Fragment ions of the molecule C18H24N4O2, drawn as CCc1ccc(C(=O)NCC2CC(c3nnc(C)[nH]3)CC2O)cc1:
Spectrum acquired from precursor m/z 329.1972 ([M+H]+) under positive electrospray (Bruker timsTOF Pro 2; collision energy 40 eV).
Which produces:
strong (>30%): 133.0656
medium (5-30%): 79.0549 105.0704 162.1035
weak (<5%): 77.0389 103.0549 147.0800 150.1016
CCS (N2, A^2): 185.0
